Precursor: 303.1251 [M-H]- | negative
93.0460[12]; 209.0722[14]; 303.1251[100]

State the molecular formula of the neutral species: C18H16N4O
Proposed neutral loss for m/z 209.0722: C5H6N2
Structural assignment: Cc1nnccc1C(=O)Nc1ccc(Cc2ccncc2)cc1
MS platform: Orbitrap ID-X
Energy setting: 20% (normalized)
